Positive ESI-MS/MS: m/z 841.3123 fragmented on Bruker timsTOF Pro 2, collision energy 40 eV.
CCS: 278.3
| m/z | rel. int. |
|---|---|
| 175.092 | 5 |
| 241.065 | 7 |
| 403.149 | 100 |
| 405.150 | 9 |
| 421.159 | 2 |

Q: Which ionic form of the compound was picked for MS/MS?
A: [2M+H]+
Q: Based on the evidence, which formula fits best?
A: C21H25FN2O4S
Q: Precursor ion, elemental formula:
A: C42H51F2N4O8S2+
Q: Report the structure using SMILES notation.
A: CN(C)C(=O)c1cccc(S(=O)(=O)N2CCC(O)(Cc3cccc(F)c3)CC2)c1
